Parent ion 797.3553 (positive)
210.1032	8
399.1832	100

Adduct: [2M+H]+
Formula: C24H22N4O2
Fragments: 399.1832 C24H23N4O2+; 210.1032 C13H12N3+
Groups: amide; benzene ring; imidazole
Smiles: CC(=O)NC(CC(=O)Nc1cccc(-c2nc3ccccc3[nH]2)c1)c1ccccc1
Name: N-[3-(1H-1,3-benzodiazol-2-yl)phenyl]-3-acetamido-3-phenylpropanamide
Instrument: Bruker timsTOF Pro 2
Collision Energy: 40 eV
Ccs: 276.4
